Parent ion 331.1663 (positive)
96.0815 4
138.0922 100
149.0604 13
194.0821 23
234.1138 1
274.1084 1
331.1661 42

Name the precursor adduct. [M+H]+. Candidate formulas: C15H29ClF2OS (-1.7 ppm), C10H24ClFN6O3 (+2.4 ppm), C18H22N2O4 (+3.2 ppm), C18H25ClF2O (+8.6 ppm), C9H21F3N8S (+8.6 ppm); 48 CHNOPSFCl formulas within 10 ppm. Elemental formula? C18H22N2O4. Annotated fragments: 194.0821 C10H12NO3+; 149.0604 C9H9O2+; 138.0922 C8H12NO+. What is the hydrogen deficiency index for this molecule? 9. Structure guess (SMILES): Cc1noc(C)c1C(C)(C)NC(=O)Cc1ccc2c(c1)OCCO2. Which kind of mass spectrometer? Bruker timsTOF Pro 2. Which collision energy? 20 eV. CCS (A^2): 177.0.
